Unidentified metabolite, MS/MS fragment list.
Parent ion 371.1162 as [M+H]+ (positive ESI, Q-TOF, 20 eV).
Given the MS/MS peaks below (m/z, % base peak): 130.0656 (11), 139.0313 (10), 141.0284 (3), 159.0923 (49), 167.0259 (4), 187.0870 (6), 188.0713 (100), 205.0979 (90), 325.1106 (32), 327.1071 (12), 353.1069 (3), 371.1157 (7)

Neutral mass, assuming [M+H]+: 371.1162 - 1.0073 = 370.1089 Da.
Mass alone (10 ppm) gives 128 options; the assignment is C20H19ClN2O3, error +1.4 ppm, RDBE 12.
The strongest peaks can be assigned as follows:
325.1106 C19H18ClN2O+, loss of formic acid (or H2O + CO) (CH2O2)
205.0979 C11H13N2O2+, loss of C9H7ClO
188.0713 C11H10NO2+, loss of C9H10ClNO
159.0923 C10H11N2+, loss of C10H9ClO3; tryptophan immonium
130.0656 C9H8N+, loss of C11H12ClNO3; indolylmethyl (quinolinium)
Substructures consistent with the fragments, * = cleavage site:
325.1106 *C(Cc1c[nH]c2ccccc12)NC(=O)CCc1ccccc1Cl
205.0979 *NC(Cc1c[nH]c2ccccc12)C(=O)O
188.0713 *C(Cc1c[nH]c2ccccc12)C(=O)O
159.0923 *NC(*)Cc1c[nH]c2ccccc12
The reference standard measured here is 2-[3-(2-chlorophenyl)propanamido]-3-(1H-indol-3-yl)propanoic acid, C20H19ClN2O3, O=C(CCc1ccccc1Cl)NC(Cc1c[nH]c2ccccc12)C(=O)O.
